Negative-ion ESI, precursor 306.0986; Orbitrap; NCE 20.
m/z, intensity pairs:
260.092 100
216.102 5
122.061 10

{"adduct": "[M+HCOO]-", "neutral_mass": "261.1001", "formula": "C14H15NO4", "precursor_ion": "C15H16NO6-", "smiles": "COc1cc(NC(=O)C2CC=CC2)ccc1C(=O)O", "name": "4-(cyclopent-3-ene-1-amido)-2-methoxybenzoic acid"}
